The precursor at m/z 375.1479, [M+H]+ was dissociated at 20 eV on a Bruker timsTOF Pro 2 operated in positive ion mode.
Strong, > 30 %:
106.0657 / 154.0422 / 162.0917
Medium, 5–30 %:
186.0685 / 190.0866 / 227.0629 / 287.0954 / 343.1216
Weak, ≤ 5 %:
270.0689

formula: C20H23ClN2O3
name: N-({[2-(4-chlorophenyl)-2-methoxyethyl]carbamoyl}(phenyl)methyl)propanamide
smiles: CCC(=O)NC(C(=O)NCC(OC)c1ccc(Cl)cc1)c1ccccc1
